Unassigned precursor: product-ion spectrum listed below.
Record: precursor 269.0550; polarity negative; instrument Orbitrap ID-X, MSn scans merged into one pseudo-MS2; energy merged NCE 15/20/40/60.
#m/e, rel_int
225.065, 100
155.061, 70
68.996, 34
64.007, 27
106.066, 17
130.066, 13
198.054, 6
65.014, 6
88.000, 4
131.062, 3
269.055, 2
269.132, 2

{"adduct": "[M-H]-", "formula": "C12H9F3N2O2", "groups": "carboxylic acid; benzene ring; pyrazole; trifluoromethyl", "smiles": "Cc1cccc(-n2ncc(C(=O)O)c2C(F)(F)F)c1"}
